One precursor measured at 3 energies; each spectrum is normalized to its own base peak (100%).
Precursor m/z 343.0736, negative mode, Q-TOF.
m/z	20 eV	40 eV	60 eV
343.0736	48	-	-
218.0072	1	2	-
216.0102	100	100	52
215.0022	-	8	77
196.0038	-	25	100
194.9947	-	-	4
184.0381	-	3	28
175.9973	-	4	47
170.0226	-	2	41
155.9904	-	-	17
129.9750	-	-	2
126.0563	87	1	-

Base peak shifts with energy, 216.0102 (C9H5F3NS-) first, then 196.0038 (C9H4F2NS-) at the top of the ramp.
Adduct: [M-H]-
Formula: C15H15F3N2O2S
Smiles: Cc1c(C(=O)NCC2(O)CCC2)sc2nc(C(F)(F)F)ccc12
